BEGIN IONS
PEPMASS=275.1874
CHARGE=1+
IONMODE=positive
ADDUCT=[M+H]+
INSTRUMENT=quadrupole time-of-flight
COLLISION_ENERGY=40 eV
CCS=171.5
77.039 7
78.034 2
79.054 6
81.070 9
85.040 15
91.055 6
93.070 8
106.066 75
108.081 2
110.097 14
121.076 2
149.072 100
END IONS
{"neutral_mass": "274.1794", "candidate_formulas": "C15H22N4O (+2.8 ppm), C8H19FN10 (+8.4 ppm), C12H26N4OS (-9.5 ppm); 9 CHNOPSFCl formulas within 10 ppm", "formula": "C15H22N4O", "smiles": "Cc1ncccc1CNC(=O)N1CC(N)C2(CCC2)C1"}
